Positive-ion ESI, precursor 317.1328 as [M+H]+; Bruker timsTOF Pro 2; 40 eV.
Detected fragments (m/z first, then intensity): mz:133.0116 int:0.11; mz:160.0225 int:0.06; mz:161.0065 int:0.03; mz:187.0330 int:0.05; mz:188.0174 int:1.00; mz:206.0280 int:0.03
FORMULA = C17H20N2O2S
SMILES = COCCC1(C)CN(C(=O)c2ncsc2-c2ccccc2)C1
